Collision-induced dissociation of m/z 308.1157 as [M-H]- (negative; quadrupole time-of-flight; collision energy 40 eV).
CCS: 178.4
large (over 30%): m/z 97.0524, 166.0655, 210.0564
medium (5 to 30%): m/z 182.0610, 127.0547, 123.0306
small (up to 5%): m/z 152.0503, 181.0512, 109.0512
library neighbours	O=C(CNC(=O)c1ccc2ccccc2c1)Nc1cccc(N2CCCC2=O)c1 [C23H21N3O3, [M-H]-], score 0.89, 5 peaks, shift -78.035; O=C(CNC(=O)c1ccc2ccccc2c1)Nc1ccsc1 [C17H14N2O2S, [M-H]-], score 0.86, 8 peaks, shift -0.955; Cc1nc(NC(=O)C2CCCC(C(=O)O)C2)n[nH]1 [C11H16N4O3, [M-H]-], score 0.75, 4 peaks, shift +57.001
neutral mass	309.1226
candidate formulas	C10H20ClF4N3O (-0.4 ppm), C16H15N5O2 (+1.3 ppm), C11H18F3N5S (-1.7 ppm), C8H16F5N5O2 (+1.8 ppm), C11H16ClN9 (+4.1 ppm); 32 CHNOPSFCl formulas within 10 ppm
formula	C16H15N5O2
precursor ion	C16H14N5O2-
fragments	210.0564 C13H8NO2-, 166.0655 C12H8N-, 97.0524 C3H5N4-
smiles	Cc1nc(NC(=O)CNC(=O)c2ccc3ccccc3c2)n[nH]1
